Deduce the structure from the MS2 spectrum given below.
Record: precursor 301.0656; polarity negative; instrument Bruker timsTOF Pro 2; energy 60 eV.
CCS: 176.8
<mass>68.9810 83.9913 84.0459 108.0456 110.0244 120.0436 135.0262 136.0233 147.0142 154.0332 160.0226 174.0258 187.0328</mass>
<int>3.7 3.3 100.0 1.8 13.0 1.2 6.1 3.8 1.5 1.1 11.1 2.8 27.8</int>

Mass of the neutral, [M-H]- basis: 301.0656 + 1.0073 = 302.0729 Da
Accurate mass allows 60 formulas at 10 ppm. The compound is C15H14N2O3S (+1.2 ppm, 10 rings plus double bonds).
Major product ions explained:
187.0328 C10H7N2S-, loss of C5H6O3
160.0226 C9H6NS-, loss of C6H7NO3
110.0244 C5H4NO2-, loss of C10H9NOS
84.0459 C4H6NO-, loss of C11H7NO2S
83.9913 C3H2NS-, loss of C12H11NO3
68.9810 C3HS-, loss of C12H12N2O3
Structure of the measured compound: 2-{[(2-phenyl-1,3-thiazol-4-yl)methyl]carbamoyl}cyclopropane-1-carboxylic acid, C15H14N2O3S, O=C(O)C1CC1C(=O)NCc1csc(-c2ccccc2)n1.
Without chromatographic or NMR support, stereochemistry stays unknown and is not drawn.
